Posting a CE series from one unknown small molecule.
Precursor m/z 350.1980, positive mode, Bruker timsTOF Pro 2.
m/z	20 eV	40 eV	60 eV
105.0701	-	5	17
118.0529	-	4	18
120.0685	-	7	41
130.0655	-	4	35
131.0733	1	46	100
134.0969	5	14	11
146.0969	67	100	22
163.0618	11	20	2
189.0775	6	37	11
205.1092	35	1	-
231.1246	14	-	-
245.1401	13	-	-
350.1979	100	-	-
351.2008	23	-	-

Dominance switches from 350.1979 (C20H24N5O+) to 131.0733 (C9H9N+) across the collision energy range.
Adduct	[M+H]+
Fragments	245.1401 C13H17N4O+, 231.1246 C12H15N4O+, 205.1092 C10H13N4O+, 189.0775 C9H9N4O+, 146.0969 C10H12N+, 134.0969 C9H12N+, 131.0733 C9H9N+, 130.0655 C9H8N+
Formula	C20H23N5O
Smiles	CC(C)c1noc(-c2ccnc(N3CCN(C)c4ccccc4C3)c2)n1
